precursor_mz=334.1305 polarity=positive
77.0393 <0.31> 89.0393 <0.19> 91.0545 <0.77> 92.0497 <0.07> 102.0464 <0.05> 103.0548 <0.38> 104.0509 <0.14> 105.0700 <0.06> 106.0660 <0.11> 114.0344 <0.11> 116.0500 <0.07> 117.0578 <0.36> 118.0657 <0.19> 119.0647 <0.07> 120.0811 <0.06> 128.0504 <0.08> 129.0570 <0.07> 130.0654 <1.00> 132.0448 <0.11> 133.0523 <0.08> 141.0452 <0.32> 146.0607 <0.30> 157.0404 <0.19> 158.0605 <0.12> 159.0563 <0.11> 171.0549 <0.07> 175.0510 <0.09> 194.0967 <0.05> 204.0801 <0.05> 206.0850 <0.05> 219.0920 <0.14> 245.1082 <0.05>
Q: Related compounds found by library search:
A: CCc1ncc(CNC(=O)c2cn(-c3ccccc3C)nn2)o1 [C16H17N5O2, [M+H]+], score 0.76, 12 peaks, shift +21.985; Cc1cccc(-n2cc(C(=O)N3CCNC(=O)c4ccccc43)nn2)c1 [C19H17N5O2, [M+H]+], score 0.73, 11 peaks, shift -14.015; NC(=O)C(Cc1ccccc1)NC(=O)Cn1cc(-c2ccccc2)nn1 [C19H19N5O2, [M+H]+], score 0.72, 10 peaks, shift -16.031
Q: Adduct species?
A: [M+H]+
Q: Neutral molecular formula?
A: C18H15N5O2
Q: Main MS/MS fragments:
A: 141.0452 C9H5N2+, 118.0657 C8H8N+, 117.0578 C8H7N+, 91.0545 C7H7+, 77.0393 C6H5+
Q: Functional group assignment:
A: amide; lactam; benzene ring
Q: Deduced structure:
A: Cc1cccc(-n2cc(C(=O)Nc3ccc4c(c3)C(=O)NC4)nn2)c1
Q: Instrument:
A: Bruker timsTOF Pro 2
Q: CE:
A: 60 eV
Q: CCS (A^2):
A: 193.3
